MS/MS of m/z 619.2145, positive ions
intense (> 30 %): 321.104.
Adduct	[2M+Na]+
Formula	C14H16F2N2O3
Rdbe	7
Instrument	Bruker timsTOF Pro 2
Collision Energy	stepped 20/40/60 eV
Ccs	229.6
